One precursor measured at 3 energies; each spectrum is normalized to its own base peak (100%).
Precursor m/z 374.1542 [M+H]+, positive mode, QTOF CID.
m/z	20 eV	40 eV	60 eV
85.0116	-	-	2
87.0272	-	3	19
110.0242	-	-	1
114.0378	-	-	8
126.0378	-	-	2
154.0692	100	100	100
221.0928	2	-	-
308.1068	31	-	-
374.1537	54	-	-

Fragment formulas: 308.1068 C14H18N3O3S+, 154.0692 C8H12NS+. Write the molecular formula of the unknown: C19H23N3O3S. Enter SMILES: Cc1nc(C(C)(C)NC(=O)CN2C(=O)C3C4C=CC(C4)C3C2=O)sc1C.
